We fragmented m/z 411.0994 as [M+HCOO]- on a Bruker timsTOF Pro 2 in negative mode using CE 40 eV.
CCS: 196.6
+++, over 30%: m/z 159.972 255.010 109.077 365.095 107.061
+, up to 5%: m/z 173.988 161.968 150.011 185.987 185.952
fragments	255.010 C11H9Cl2N2O-, 159.972 C6H4Cl2N-, 109.077 C6H9N2-
formula	C17H20Cl2N4O
smiles	N#CC1CCN(C(=O)NC2CCN(c3ccc(Cl)cc3Cl)C2)CC1
